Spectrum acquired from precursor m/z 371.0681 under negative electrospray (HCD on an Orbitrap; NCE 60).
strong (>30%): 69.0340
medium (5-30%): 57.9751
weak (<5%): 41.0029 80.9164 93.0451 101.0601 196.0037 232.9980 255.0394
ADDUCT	[M-H]-
CANDIDATE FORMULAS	C16H15F3N2O3S (-0.5 ppm), C9H19Cl2N8O2P (+2.2 ppm), C19H17FN2OS2 (-3.4 ppm), C11H19ClF2N6S2 (-4.2 ppm); 83 CHNOPSFCl formulas within 5 ppm
FORMULA	C16H15F3N2O3S
FRAGMENTS	69.0340 C4H5O-
SMILES	CCC(C(=O)Nc1nc(-c2c(F)cc(F)cc2F)c(C)s1)C(=O)OC
